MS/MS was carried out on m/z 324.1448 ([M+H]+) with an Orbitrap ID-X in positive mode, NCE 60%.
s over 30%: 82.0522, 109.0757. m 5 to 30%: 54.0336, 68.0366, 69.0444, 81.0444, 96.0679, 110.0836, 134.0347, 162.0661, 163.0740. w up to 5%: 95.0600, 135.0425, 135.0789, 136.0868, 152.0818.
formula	C17H17N5O2
rdbe	12
groups	nitrile; benzene ring; imidazole
smiles	N#Cc1nc(COc2ccccc2)oc1NCCCn1ccnc1
